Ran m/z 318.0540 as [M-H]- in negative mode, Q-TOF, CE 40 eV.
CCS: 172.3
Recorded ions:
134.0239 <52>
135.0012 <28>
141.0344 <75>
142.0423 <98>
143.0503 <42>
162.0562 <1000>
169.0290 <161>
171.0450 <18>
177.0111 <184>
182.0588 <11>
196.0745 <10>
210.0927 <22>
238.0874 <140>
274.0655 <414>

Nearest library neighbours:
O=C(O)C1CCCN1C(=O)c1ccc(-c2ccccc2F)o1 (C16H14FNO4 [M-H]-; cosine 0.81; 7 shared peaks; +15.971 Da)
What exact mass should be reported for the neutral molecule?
319.0611
Formula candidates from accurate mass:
C16H14ClNO4 (+0.4 ppm), C11H14ClF4NO3 (+4.5 ppm), C9H16F2NO7P (-6.2 ppm), C10H19Cl2NO6 (+7.3 ppm), C17H12F3NS (-9.3 ppm); 73 CHNOPSFCl formulas within 10 ppm
Identify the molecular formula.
C16H14ClNO4
Fragmentation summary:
274.0655 C15H13ClNO2-, 238.0874 C15H12NO2-, 177.0111 C10H6ClO-, 169.0290 C11H5O2-, 162.0562 C9H8NO2-, 143.0503 C10H7O-, 141.0344 C10H5O-, 134.0239 C7H4NO2-
Losses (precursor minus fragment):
CO2 (carbon dioxide) to 274.0655
Elucidated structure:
O=C(O)C1CCCN1C(=O)c1ccc(-c2ccccc2Cl)o1
